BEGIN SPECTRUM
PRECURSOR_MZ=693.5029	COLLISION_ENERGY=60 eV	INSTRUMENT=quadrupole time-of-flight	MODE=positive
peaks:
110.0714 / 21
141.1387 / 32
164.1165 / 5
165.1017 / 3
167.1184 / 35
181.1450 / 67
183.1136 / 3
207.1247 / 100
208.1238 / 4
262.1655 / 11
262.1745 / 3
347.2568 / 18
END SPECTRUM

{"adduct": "[2M+H]+", "formula": "C18H30N6O", "fragments": "207.1247 C10H15N4O+; 181.1450 C9H17N4+; 167.1184 C9H15N2O+", "smiles": "C1CC1CN1CCC(NC(=O)NC(c2nnc3n2CCC3)C(C)C)C1", "name": "3-[1-(cyclopropylmethyl)pyrrolidin-3-yl]-1-(2-methyl-1-{5H,6H,7H-pyrrolo[2,1-c][1,2,4]triazol-3-yl}propyl)urea"}
